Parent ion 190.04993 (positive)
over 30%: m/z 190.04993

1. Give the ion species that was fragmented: [M+H]+
2. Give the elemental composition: C10H7NO3
3. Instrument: Orbitrap ID-X
4. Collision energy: NCE 20%
